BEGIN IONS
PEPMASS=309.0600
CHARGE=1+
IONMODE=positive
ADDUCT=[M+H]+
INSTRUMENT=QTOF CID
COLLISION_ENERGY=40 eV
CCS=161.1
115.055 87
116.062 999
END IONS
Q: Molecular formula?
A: C14H17BrN2O
Q: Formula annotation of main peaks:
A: 116.062 C9H8+, 115.055 C9H7+
Q: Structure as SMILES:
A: NC1CCN(C(=O)C2(c3cccc(Br)c3)CC2)C1
